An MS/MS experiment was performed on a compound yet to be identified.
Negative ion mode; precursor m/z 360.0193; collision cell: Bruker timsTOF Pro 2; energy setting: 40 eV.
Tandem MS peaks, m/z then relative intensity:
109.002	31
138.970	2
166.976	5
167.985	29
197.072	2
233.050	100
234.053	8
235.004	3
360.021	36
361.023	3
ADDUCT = [M-H]-
FORMULA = C14H11ClF3N3OS
GROUPS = amide, benzene ring, trifluoromethyl, aryl chloride
SMILES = O=C(Nc1nnc(C(F)(F)F)s1)C1(Cc2ccccc2Cl)CC1
